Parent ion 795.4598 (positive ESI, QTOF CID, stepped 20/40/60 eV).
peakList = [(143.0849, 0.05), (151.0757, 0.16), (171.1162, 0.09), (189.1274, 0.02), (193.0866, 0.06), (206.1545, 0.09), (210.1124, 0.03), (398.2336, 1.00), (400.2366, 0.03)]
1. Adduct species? [2M+H]+
2. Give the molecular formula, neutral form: C24H31NO4
3. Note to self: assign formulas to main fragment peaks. 398.2336 C24H32NO4+, 206.1545 C13H20NO+, 151.0757 C9H11O2+
4. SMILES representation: COc1ccc(CCC(=O)NCC2(c3ccc(C)cc3)CCOCC2)cc1OC
